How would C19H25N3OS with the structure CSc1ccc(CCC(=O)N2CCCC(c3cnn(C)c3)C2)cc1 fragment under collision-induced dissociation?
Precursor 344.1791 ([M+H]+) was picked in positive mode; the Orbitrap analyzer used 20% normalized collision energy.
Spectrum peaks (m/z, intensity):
peak_list = [(70.065, 4), (149.107, 4), (166.134, 55), (344.178, 100)]
